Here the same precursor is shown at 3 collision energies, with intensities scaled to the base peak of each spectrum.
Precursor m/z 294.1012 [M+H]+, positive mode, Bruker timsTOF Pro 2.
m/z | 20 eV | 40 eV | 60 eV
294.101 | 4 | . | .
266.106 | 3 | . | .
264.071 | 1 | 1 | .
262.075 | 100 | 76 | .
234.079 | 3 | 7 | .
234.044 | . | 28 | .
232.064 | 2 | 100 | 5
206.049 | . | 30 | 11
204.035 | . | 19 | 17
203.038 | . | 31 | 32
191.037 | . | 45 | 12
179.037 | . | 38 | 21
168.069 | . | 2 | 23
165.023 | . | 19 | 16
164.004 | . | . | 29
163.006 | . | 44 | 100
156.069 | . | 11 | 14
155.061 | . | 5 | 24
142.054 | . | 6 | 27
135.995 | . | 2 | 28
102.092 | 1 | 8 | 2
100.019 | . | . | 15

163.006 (C8H4ClN2+) becomes the base peak at high energy, while 262.075 (C13H13ClN3O+) holds that role at low energy.
1. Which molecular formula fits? C14H16ClN3O2
2. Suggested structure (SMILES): COCCN1CCN(c2cc(Cl)ccc2C#N)CC1=O
